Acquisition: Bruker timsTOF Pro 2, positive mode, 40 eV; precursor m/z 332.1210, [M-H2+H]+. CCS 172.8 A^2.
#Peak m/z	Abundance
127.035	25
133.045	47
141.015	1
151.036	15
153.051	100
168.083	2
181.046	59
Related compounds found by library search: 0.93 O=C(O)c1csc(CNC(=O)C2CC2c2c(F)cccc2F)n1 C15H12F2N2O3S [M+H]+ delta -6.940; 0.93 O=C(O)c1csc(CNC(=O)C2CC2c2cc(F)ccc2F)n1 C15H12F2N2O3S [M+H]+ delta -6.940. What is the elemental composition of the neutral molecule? C17H17F2N3O2. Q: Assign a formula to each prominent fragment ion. 153.051 C9H7F2+; 133.045 C9H6F+; 127.035 C7H5F2+. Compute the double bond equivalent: 10. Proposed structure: CCCc1nc(-c2noc(CC(C)c3ccc(F)cc3F)n2)co1.
